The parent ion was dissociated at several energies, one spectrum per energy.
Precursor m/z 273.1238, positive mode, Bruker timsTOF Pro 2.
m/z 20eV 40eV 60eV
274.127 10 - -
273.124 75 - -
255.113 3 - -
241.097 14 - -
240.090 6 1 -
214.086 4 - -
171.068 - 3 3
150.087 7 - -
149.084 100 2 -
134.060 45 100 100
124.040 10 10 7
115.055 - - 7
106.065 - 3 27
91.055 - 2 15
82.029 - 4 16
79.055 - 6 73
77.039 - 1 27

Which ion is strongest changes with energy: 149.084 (C9H11NO+) at the low end, 134.060 (C8H8NO+) at the high end.
Q: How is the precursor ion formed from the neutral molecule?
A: [M+H-CH3OH]+
Q: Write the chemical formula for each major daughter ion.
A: 241.097 C14H13N2O2+, 149.084 C9H11NO+, 134.060 C8H8NO+, 124.040 C6H6NO2+, 106.065 C7H8N+, 91.055 C7H7+, 82.029 C4H4NO+, 79.055 C6H7+
Q: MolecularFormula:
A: C16H20N2O4
Q: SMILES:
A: COC(OC)c1ccc(CNC(=O)c2nc(C)oc2C)cc1
